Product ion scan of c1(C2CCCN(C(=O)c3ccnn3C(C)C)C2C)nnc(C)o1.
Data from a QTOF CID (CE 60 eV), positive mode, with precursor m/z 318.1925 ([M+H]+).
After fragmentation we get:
S 30-100%: 95.0245 [C4H3N2O+], 139.0869 [C7H11N2O+] | M 5-30%: 165.1027 [C9H13N2O+] | W 0-5%: 79.0549 [C6H7+], 81.0705 [C6H9+], 97.0765 [C5H9N2+], 137.0711 [C7H9N2O+], 140.1183 [C7H14N3+]
CCS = 173.6
